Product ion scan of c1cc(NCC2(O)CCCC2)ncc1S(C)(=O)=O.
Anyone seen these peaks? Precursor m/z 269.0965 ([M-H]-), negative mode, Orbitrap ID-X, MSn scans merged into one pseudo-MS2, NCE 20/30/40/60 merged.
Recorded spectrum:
63.962 36 O2S-
78.986 63 CH3O2S-
92.038 15 C5H4N2-
92.050 4 C6H6N-
106.054 16 C6H6N2-
108.033 7
121.041 3
122.048 12
156.000 12 C5H4N2O2S-
156.012 7 C6H6NO2S-
158.028 5 C6H8NO2S-
170.015 20 C6H6N2O2S-
171.023 21 C6H7N2O2S-
185.039 38 C7H9N2O2S-
269.096 100 C12H17N2O3S-
